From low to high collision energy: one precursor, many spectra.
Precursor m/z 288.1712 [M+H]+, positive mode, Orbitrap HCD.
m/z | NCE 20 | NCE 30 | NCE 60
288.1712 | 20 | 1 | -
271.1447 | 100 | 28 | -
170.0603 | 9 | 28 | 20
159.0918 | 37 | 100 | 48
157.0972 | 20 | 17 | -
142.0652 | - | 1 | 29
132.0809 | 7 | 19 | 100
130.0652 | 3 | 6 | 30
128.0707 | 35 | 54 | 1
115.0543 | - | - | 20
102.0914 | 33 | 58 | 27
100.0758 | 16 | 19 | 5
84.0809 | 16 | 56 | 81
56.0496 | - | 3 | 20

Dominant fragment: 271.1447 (C16H19N2O2+) at low energy, 132.0809 (C9H10N+) at high energy.
{"formula": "C16H21N3O2", "smiles": "NC(Cc1c[nH]c2ccccc12)C(=O)N1CCCC(O)C1"}
